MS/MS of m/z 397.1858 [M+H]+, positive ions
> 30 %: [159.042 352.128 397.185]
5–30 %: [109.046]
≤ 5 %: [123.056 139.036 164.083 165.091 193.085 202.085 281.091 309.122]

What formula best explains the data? C19H23F3N4O2. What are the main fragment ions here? 352.128 C17H17F3N3O2+; 159.042 C8H6F3+. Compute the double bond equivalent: 9. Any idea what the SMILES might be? Cc1nc(C(=O)N(CCN(C)C)Cc2cccc(C(F)(F)F)c2)c(=O)[nH]c1C. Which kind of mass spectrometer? Bruker timsTOF Pro 2. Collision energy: 20/40/60 eV combined. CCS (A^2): 186.5.
